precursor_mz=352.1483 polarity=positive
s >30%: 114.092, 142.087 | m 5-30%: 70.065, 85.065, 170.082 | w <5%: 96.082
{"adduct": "[M+H]+", "neutral_mass": "351.1406", "candidate_formulas": "C14H20F3N3O4 (+1.2 ppm), C25H18FN (-3.7 ppm), C14H23F2N3O3S (-5.1 ppm); 62 CHNOPSFCl formulas within 10 ppm", "formula": "C14H20F3N3O4", "fragments": "142.087 C7H12NO2+; 114.092 C6H12NO+; 85.065 C5H9O+; 70.065 C4H8N+", "groups": "amide, lactam, alcohol, piperazine, trifluoromethyl", "smiles": "O=C(CN1CCCCC(O)C1=O)N1CCN(CC(F)(F)F)C(=O)C1", "name": "3-hydroxy-1-{2-oxo-2-[3-oxo-4-(2,2,2-trifluoroethyl)piperazin-1-yl]ethyl}azepan-2-one", "instrument": "Bruker timsTOF Pro 2", "collision_energy": "40 eV", "ccs": "171.5"}
